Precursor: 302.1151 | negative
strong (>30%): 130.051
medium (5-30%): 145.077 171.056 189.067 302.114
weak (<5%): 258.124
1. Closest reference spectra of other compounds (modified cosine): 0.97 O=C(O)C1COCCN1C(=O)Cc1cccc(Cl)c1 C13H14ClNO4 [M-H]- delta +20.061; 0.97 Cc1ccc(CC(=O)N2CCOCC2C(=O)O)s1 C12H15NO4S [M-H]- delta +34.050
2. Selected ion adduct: [M-H]-
3. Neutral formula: C15H17N3O4
4. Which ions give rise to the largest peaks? 258.124 C14H16N3O2-, 171.056 C10H7N2O-, 145.077 C9H9N2-, 130.051 C5H8NO3-
5. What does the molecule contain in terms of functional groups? carboxylic acid; amide; benzene ring; morpholine; pyrazole
6. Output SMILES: Cn1nc(CC(=O)N2CCOCC2C(=O)O)c2ccccc21
7. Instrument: Bruker timsTOF Pro 2
8. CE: 20 eV
9. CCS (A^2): 179.4
